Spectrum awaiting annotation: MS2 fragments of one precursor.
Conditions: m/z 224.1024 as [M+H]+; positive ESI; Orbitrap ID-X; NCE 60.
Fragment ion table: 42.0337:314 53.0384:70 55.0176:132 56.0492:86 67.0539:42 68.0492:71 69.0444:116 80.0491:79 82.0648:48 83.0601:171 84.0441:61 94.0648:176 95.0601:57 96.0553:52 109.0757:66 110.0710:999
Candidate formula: C10H13N3O3. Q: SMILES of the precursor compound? Cn1cc(N2CC(C(=O)O)CCC2=O)cn1.
